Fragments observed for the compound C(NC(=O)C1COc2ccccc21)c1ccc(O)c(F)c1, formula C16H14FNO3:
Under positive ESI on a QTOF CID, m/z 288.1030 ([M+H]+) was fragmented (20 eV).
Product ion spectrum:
119.050   24 | 125.041   100 C7H6FO+ | 131.050   4 C9H7O+ | 148.077   3 | 164.072   25 | 176.071   5
